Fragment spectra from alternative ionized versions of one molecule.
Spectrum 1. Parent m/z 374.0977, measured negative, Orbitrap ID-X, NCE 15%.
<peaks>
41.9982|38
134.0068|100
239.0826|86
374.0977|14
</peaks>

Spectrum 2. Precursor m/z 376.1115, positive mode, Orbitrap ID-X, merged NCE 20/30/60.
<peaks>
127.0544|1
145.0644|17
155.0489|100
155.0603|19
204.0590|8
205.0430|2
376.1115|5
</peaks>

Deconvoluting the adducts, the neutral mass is 375.1050 from 374.0977 as [M-H]-, 375.1042 from 376.1115 as [M+H]+.
Formula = C21H17N3O2S
Fragments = from the [M-H]- precursor, 239.0826 C14H11N2O2-, 134.0068 C7H4NS-, 41.9982 CNO-
Smiles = O=C(NCCNC(=O)c1cccc2ccccc12)c1nc2ccccc2s1
